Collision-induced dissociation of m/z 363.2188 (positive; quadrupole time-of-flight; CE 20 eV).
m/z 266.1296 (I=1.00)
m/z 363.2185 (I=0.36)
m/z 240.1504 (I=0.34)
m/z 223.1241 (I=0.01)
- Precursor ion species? [M+H]+
- Monoisotopic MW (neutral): 362.2107
- Formulas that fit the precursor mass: C22H26N4O (+2.4 ppm), C21H30O5 (+6.1 ppm), C16H31ClN4O3 (+8.4 ppm); 36 CHNOPSFCl formulas within 10 ppm
- Suggest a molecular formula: C22H26N4O
- For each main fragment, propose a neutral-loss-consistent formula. 266.1296 C16H16N3O+, 240.1504 C15H18N3+
- Neutral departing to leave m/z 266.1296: C6H11N
- SMILES: O=C(NC1CC=CCC1)N1CCC(c2nccc(-c3ccccc3)n2)CC1
